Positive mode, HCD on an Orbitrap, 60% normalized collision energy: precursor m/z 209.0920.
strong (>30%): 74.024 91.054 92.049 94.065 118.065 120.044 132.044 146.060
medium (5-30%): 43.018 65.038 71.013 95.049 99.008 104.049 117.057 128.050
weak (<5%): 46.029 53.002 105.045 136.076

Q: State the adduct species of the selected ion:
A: [M+H]+
Q: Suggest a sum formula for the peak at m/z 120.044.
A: C7H6NO+
Q: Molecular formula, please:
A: C10H12N2O3
Q: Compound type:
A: Organic oxygen compounds > Organooxygen compounds > Carbonyl compounds
Q: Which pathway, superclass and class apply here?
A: Amino acids and Peptides / Small peptides
Q: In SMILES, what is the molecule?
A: Nc1ccccc1C(=O)CC(N)C(=O)O
Q: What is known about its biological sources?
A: Homo sapiens
